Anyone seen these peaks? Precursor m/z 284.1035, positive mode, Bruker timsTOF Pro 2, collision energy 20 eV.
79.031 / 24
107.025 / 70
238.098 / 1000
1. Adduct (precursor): [M+H]+
2. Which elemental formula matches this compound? C15H13N3O3
3. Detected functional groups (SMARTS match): carboxylic acid, amide, benzene ring
4. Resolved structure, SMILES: C1Cc2ccccc2C(C(=O)O)N1C(=O)c1cnccn1
